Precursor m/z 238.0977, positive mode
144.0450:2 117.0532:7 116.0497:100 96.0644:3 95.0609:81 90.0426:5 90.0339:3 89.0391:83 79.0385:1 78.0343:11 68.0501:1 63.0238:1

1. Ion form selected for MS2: [M+H]+
2. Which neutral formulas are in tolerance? C14H11N3O (+0.9 ppm), C6H15N5O3S (+3.6 ppm), C12H16NO2P (-6.1 ppm), C9H11F4N3 (+6.4 ppm), C13H16ClNO (-6.8 ppm); 9 CHNOPSFCl formulas within 10 ppm
3. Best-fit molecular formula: C14H11N3O
4. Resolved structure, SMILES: O=C(Nc1ccncc1)c1cccc2cc[nH]c12
5. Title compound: N-(pyridin-4-yl)-1H-indole-7-carboxamide
6. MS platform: Bruker timsTOF Pro 2
7. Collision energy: 60 eV
8. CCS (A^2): 157.4
